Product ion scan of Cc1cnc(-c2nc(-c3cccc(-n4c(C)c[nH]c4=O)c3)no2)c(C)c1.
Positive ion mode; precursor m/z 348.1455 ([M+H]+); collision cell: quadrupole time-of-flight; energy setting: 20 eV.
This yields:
79.055   2 [C6H7+]
106.066   100 [C7H8N+]
124.076   6
134.061   100
152.071   4
348.146   42 [C19H18N5O2+]
Ion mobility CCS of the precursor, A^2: 192.1
